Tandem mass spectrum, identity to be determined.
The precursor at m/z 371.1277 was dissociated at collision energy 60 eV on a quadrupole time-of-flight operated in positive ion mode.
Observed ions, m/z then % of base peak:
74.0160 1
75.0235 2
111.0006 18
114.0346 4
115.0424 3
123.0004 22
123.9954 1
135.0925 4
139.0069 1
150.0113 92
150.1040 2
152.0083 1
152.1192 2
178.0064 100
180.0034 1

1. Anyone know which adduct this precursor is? [M+H]+
2. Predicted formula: C19H19ClN4O2
3. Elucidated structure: Cc1onc(-c2ccccc2Cl)c1C(=O)N1CCC(c2ncc[nH]2)CC1
4. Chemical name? 1-[3-(2-chlorophenyl)-5-methyl-1,2-oxazole-4-carbonyl]-4-(1H-imidazol-2-yl)piperidine
